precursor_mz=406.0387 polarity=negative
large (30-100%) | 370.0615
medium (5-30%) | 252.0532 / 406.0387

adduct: [M+Cl]-
neutral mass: 371.0707
formula: C15H18ClN3O4S
rdbe: 8
groups: amide, sulfone, urea, benzene ring, aryl chloride
smiles: O=C(CN1CCN(c2cccc(Cl)c2)C1=O)NC1CCS(=O)(=O)C1
instrument: Orbitrap ID-X
collision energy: NCE 15
